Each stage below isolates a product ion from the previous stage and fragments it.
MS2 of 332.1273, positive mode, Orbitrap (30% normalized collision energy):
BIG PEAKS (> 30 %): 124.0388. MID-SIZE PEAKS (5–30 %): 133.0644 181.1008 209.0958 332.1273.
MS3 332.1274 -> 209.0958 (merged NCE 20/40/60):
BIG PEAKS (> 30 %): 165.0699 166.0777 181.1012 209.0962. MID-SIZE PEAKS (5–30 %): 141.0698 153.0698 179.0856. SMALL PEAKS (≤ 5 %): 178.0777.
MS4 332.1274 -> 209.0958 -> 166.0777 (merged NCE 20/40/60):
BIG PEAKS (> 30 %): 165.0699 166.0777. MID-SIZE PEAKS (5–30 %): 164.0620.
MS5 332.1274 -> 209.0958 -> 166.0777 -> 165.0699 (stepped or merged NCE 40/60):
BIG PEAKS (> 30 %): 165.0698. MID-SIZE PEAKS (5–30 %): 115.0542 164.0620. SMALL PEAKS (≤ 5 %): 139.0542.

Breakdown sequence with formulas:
C21H18NO3+ -(C6H5NO2)-> C15H13O+ -(C2H3O)-> C13H10+ -(H)-> C13H9+
{"adduct": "[M+H]+", "formula": "C21H17NO3", "smiles": "Cc1ccc(C(=O)C(OC(=O)c2ccncc2)c2ccccc2)cc1", "name": "2-(4-methylphenyl)-2-oxo-1-phenylethyl isonicotinate"}
